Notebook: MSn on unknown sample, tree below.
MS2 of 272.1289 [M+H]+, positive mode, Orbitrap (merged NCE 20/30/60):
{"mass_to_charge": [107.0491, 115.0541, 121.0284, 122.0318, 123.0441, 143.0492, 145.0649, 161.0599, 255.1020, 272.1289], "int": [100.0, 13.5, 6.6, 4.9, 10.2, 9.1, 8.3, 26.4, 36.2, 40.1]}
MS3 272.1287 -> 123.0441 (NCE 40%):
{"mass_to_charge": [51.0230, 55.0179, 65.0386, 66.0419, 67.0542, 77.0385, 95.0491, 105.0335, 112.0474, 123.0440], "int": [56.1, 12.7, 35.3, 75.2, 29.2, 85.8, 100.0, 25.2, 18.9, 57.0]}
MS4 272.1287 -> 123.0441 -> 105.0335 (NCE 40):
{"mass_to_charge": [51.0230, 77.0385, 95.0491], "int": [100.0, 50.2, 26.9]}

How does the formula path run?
C16H18NO3+ -(C9H11NO)-> C7H7O2+ -(H2O)-> C7H5O+
FORMULA: C16H17NO3
CLASS: Isoquinolines and derivatives / Benzylisoquinolines
SMILES: Oc1cc2c(cc1O)CCNC2Cc1ccc(O)cc1
NAME: Norcoclaurine
REPORTED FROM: Gnetum parvifolium, Nelumbo nucifera and others
